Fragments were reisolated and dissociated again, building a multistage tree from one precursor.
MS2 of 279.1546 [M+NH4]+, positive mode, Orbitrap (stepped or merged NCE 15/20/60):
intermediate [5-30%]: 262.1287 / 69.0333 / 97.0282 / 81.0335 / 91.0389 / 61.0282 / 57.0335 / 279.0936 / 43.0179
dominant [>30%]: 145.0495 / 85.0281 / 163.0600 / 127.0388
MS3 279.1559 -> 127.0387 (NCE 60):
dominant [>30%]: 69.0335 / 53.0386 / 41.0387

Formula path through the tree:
C11H23N2O6+ -(C5H16N2O3)-> C6H7O3+
formula	C11H19NO6
class	Organooxygen compounds / Carbohydrates and carbohydrate conjugates
smiles	CC(C#N)C(C)OC1OC(CO)C(O)C(O)C1O
